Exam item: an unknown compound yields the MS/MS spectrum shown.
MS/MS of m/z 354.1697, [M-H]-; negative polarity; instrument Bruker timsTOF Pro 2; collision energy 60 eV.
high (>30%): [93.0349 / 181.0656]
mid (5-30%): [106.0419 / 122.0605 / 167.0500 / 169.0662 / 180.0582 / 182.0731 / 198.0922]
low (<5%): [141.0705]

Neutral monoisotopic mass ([M-H]-): 354.1697 + 1.0073 = 355.1770 Da
Accurate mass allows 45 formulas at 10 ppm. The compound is C21H25NO4 (-3.9 ppm, 10 rings plus double bonds).
Main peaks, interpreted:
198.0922 C13H12NO-, loss of C8H12O3
182.0731 C13H10O-, loss of C8H14NO3
181.0656 C13H9O-, loss of C8H15NO3
180.0582 C13H8O-, loss of C8H16NO3
169.0662 C12H9O-, loss of C9H15NO3
167.0500 C12H7O-, loss of C9H17NO3
122.0605 C7H8NO-, loss of C14H16O3
106.0419 C7H6O-, loss of C14H18NO3
93.0349 C6H5O-, loss of C15H19NO3
The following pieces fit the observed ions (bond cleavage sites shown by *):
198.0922 *NCc1cccc(Oc2ccccc2)c1
182.0731 *Cc1cccc(Oc2ccccc2)c1
181.0656 *Cc1cccc(Oc2ccccc2)c1
169.0662 *c1cccc(Oc2ccccc2)c1
Structure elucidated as O=C(O)C(CNCc1cccc(Oc2ccccc2)c1)C1CCOCC1; its formula is C21H25NO4.
